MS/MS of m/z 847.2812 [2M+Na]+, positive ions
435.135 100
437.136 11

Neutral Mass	412.1457
Formula	C22H24N2O4S
Fragments	435.135 C22H24N2NaO4S+
Instrument	Bruker timsTOF Pro 2
Collision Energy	stepped 20/40/60 eV
Ccs	285.2
